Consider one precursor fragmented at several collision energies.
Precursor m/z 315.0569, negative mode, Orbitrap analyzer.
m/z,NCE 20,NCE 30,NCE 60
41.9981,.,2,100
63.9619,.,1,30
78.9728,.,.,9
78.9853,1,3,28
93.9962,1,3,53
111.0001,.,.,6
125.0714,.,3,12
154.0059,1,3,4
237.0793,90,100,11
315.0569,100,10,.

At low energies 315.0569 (C13H16ClN2O3S-) dominates the spectrum; 41.9981 (CNO-) does so at high energies.
Q: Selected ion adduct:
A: [M-H]-
Q: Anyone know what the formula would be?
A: C13H17ClN2O3S
Q: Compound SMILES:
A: CS(=O)(=O)N1CCCC(NC(=O)c2cccc(Cl)c2)C1
